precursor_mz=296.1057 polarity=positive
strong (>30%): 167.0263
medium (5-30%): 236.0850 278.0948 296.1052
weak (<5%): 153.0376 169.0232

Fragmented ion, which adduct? [M+H]+. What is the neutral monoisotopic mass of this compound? 295.0975. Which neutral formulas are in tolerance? C15H18ClNO3 (+3.1 ppm), C10H19Cl2N5O (+6.0 ppm), C11H16F3N3OS (+6.1 ppm), C9H19ClN5O2P (+6.6 ppm); 36 CHNOPSFCl formulas within 10 ppm. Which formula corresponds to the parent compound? C15H18ClNO3. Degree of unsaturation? 7. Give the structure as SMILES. Cc1cc(Cl)c(C(=O)N2CCCC2CC(=O)O)cc1C. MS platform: Bruker timsTOF Pro 2. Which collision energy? 20 eV. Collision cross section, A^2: 163.9.
